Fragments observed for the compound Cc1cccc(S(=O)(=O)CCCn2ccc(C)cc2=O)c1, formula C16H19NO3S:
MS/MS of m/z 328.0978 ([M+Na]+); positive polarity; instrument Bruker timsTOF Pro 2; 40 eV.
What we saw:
  pico 150.092 intens. 100 (C9H12NO+)
  pico 122.061 intens. 20 (C7H8NO+)
  pico 94.065 intens. 12 (C6H8N+)
  pico 172.073 intens. 5 (C9H11NNaO+)
CCS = 176.8
